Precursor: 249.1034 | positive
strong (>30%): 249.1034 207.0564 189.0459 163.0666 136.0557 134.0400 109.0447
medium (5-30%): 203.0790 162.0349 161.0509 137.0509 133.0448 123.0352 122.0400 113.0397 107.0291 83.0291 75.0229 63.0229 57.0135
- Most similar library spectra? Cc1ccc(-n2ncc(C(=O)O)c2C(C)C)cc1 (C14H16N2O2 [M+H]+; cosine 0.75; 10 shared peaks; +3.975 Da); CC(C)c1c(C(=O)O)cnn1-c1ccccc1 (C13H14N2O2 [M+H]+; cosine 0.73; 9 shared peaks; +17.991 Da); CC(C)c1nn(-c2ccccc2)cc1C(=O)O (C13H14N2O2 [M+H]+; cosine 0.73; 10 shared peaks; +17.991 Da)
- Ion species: [M+H]+
- Determine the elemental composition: C13H13FN2O2
- Class-specific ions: 109.0447 = fluorobenzyl
- Structural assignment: OC(=O)c1cnn(-c2ccc(F)cc2)c1C(C)C
- Compound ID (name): 1-(4-fluorophenyl)-5-(propan-2-yl)-1H-pyrazole-4-carboxylic acid
- MS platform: Orbitrap ID-X, MSn scans merged into one pseudo-MS2
- Energy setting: stepped or merged NCE 20/40/45/60
